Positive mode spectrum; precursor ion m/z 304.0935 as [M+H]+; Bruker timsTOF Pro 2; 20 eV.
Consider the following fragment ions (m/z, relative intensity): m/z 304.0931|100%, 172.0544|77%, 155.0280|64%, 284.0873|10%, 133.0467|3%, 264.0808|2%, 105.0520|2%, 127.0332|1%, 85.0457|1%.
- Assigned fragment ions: 284.0873 C12H15FN3O2S+; 172.0544 C6H10N3OS+; 133.0467 C6H7F2O+
- Provide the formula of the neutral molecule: C12H15F2N3O2S
- Index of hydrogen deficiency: 6
- Proposed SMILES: Cc1nc(CNC(=O)CC2CC(F)(F)C2)sc1C(N)=O
